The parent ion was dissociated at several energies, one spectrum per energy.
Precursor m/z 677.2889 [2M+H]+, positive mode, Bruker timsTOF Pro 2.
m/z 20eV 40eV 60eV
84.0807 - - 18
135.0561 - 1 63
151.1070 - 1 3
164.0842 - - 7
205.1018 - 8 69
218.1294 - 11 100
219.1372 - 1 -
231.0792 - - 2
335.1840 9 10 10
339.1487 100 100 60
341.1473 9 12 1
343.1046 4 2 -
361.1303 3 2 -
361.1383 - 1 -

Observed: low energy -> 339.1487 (C15H23N4O3S+) base peak; high energy -> 218.1294 (C12H16N3O+) base peak.
For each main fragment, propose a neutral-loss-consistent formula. 339.1487 C15H23N4O3S+, 218.1294 C12H16N3O+, 135.0561 C7H7N2O+, 84.0807 C5H10N+. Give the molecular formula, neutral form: C15H22N4O3S. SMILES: [nH]1nc(C(=O)N2CCCC(N3CCCS3(=O)=O)C2)c2c1CCC2.
